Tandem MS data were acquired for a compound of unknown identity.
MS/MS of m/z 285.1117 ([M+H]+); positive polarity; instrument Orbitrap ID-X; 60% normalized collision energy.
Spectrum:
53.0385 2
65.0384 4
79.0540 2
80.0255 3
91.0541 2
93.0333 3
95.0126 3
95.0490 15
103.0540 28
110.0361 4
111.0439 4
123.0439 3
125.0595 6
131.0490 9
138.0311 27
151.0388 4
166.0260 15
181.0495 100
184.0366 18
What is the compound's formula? C17H16O4. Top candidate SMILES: c1(C=CC(=O)c2c(O)cc(OC)cc2OC)ccccc1. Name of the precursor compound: Flavokawain b. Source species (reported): Piper methysticum, Piper majusculum and 13 more.
